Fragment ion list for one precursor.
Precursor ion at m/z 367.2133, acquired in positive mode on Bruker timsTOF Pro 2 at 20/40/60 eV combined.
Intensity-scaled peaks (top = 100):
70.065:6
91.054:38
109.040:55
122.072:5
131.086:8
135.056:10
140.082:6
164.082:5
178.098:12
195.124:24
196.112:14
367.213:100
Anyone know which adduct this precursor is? [M+H]+. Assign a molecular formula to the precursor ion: C21H27N4O2+. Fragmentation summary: 196.112 C14H14N+; 195.124 C9H15N4O+; 178.098 C9H12N3O+; 109.040 C5H5N2O+; 91.054 C7H7+. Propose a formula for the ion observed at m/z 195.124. C9H15N4O+. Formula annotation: C21H26N4O2. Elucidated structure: Cc1cc(C(=O)N(C)C2CN(C(=O)CC3CC3Cc3ccccc3)C2)[nH]n1.
